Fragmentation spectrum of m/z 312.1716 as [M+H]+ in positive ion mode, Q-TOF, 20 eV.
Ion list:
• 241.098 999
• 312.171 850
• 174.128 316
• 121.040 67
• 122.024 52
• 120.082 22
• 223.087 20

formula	C18H21N3O2
smiles	O=C(NC(CN1CCCC1)c1ccccc1)c1cccnc1O
